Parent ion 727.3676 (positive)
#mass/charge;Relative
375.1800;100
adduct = [2M+Na]+
formula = C20H24N4O2
precursor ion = C40H48N8NaO4+
rdbe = 11
instrument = Bruker timsTOF Pro 2
collision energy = 40 eV
ccs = 262.5
